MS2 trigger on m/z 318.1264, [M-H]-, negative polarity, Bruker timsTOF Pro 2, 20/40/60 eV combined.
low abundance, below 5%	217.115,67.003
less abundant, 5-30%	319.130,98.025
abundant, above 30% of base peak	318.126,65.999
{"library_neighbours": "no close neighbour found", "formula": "C16H18FN3O3", "fragments": "98.025 C4H4NO2-", "smiles": "COc1cc(C(=O)NC2CCN(C)C2c2ccc(F)cc2)on1"}
